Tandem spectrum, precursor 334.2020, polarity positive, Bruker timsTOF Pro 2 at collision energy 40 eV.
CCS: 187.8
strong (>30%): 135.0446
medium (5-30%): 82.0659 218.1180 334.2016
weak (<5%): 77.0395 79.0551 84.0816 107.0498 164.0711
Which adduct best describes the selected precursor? [M+H]+
Write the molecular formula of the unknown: C19H27NO4
Structure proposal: OC(=O)c1cccc(CN2CCC(OCC3CCCCO3)CC2)c1
